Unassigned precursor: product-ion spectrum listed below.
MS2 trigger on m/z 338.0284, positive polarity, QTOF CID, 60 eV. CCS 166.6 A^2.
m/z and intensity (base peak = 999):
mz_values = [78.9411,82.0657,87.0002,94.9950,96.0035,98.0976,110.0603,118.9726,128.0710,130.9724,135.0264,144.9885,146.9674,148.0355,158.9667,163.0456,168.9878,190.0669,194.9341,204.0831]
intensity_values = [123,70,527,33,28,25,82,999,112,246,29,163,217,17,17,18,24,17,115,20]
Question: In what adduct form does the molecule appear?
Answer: [M+H]+
Question: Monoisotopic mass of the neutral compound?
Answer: 337.0209
Question: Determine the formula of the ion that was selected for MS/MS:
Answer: C12H17ClNO4S2+
Question: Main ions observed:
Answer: 194.9341 C5H4ClO2S2+, 130.9724 C5H4ClS+, 128.0710 C6H10NO2+, 118.9726 C4H4ClS+, 110.0603 C6H8NO+
Question: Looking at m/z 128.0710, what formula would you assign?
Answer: C6H10NO2+
Question: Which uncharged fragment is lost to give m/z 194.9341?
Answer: C7H13NO2
Question: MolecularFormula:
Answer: C12H16ClNO4S2
Question: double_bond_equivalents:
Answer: 5
Question: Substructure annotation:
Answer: carboxylic acid, sulfonamide, piperidine, thiophene, aryl chloride
Question: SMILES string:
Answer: Cc1cc(S(=O)(=O)N2CC(C(=O)O)CCC2C)sc1Cl
